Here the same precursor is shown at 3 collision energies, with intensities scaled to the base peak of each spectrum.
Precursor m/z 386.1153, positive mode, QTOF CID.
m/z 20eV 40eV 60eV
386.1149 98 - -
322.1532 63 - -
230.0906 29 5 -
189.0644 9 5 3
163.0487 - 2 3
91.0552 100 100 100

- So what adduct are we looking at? [M+H]+
- Chemical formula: C17H18F3N3O2S
- Best-matching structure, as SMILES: c1(CS(=O)(=O)N2CCN(c3ccc(C(F)(F)F)cn3)CC2)ccccc1
